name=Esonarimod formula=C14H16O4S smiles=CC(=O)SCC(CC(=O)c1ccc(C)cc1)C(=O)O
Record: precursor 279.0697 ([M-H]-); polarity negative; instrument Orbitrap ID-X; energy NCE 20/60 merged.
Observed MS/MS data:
59.0134 31, 74.9905 100
151.0218 6, 159.0810 9
173.0602 9, 203.0704 3
237.0582 9
